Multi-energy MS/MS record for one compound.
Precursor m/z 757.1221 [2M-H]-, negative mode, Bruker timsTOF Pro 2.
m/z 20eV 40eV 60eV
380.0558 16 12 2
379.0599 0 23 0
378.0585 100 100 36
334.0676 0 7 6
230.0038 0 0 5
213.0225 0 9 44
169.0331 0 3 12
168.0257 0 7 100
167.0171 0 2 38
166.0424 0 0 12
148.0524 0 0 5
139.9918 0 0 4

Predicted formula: C18H18ClNO4S
Which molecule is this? 3-{4-[(6-chloro-1,2,3,4-tetrahydroquinolin-1-yl)sulfonyl]phenyl}propanoic acid
Resolved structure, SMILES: O=C(O)CCc1ccc(S(=O)(=O)N2CCCc3cc(Cl)ccc32)cc1
